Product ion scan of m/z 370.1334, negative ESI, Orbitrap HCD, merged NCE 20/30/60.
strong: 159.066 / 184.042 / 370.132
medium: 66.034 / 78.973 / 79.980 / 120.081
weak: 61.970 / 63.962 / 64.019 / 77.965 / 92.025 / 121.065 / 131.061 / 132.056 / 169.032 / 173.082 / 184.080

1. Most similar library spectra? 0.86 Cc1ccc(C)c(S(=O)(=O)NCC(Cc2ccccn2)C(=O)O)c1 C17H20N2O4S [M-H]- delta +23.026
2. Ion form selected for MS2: [M-H]-
3. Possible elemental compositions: C19H22N3O3P (+2.2 ppm), C18H21N5O2S (-2.5 ppm), C11H26N5O5PS (+3.9 ppm), C18H26FNO2S2 (+4.8 ppm), C13H24F3N5S2 (-5.0 ppm); 38 CHNOPSFCl formulas within 5 ppm
4. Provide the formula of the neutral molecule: C18H21N5O2S
5. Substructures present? sulfonamide; benzene ring
6. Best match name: N-(2-((6-(1H-pyrrol-1-yl)pyridazin-3-yl)amino)ethyl)-2,5-dimethylbenzenesulfonamide
7. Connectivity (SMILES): Cc1ccc(C)c(S(=O)(=O)NCCNc2ccc(-n3cccc3)nn2)c1
